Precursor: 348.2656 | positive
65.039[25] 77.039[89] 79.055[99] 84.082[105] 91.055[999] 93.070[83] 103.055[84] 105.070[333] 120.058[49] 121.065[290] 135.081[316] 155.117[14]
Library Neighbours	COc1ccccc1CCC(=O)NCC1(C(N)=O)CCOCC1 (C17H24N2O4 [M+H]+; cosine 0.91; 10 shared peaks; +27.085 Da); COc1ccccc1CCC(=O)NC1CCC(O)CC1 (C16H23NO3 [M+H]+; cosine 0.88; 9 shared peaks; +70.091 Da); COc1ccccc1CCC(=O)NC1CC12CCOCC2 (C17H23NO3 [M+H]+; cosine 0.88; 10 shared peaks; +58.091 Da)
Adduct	[M+H]+
Formula	C20H33N3O2
Fragments	121.065 C8H9O+, 105.070 C8H9+, 91.055 C7H7+
Rdbe	6
Smiles	COc1ccccc1C(NC(=O)N1CCC(CN(C)C)C1)C(C)(C)C
Name	3-[(dimethylamino)methyl]-N-[1-(2-methoxyphenyl)-2,2-dimethylpropyl]pyrrolidine-1-carboxamide
Instrument	Bruker timsTOF Pro 2
Collision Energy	60 eV
Ccs	182.3
